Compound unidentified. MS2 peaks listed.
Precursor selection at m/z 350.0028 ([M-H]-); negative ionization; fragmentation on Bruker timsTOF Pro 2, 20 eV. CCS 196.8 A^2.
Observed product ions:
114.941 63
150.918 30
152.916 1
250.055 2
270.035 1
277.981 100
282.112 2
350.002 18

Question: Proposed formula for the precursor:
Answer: C13H14Cl2NO4S-
Question: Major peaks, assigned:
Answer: 277.981 C10H10Cl2NO2S-, 150.918 C4HCl2S-, 114.941 C4ClS-
Question: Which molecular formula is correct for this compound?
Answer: C13H15Cl2NO4S
Question: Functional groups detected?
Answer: carboxylic acid, amide, thiophene, aryl chloride
Question: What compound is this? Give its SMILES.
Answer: Clc1sc(Cl)cc1C(=O)N(CCC(=O)O)CC1CCCO1
Question: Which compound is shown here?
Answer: 3-[1-(2,5-dichlorothiophen-3-yl)-N-[(oxolan-2-yl)methyl]formamido]propanoic acid
